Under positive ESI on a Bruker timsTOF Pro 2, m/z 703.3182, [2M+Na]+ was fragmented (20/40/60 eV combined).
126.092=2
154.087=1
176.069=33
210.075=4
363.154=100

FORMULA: C17H20N6O2
PRECURSOR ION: C34H40N12NaO4+
FRAGMENTS: 363.154 C17H20N6NaO2+; 210.075 C9H9N5Na+
SMILES: Cc1cc(C)n2ncc(-c3noc(CN4CCCCCC4=O)n3)c2n1
NAME: 1-[(3-{5,7-dimethylpyrazolo[1,5-a]pyrimidin-3-yl}-1,2,4-oxadiazol-5-yl)methyl]azepan-2-one
